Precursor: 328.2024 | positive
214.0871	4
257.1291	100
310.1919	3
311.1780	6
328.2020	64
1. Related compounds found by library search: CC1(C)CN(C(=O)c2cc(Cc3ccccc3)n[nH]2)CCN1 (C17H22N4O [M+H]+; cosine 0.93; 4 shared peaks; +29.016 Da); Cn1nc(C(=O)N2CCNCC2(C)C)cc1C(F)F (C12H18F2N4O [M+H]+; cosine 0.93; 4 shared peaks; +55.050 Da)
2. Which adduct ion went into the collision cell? [M+H]+
3. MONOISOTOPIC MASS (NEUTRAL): 327.1947
4. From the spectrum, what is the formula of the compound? C19H25N3O2
5. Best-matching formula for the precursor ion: C19H26N3O2+
6. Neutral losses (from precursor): H3N (ammonia) to 311.1780; H2O (water) to 310.1919
7. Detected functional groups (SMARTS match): amide; secondary amine; benzene ring; piperazine
8. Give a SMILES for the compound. CC(C)c1oc(-c2ccccc2)nc1C(=O)N1CCNC(C)(C)C1
9. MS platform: Bruker timsTOF Pro 2
10. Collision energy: 20 eV
11. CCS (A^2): 187.9
